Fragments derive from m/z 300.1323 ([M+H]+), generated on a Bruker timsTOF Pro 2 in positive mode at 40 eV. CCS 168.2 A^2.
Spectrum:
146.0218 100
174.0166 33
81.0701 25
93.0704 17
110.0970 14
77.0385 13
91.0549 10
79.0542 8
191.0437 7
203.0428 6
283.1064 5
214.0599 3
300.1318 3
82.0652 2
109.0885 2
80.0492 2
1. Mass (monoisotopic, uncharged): 299.1245
2. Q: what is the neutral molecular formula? C14H16F3N3O
3. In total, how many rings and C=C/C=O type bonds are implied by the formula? 7
4. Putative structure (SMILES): NC1CN(C(=O)c2cc(C(F)(F)F)ccn2)CC12CCC2
5. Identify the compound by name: 6-[4-(trifluoromethyl)pyridine-2-carbonyl]-6-azaspiro[3.4]octan-8-amine
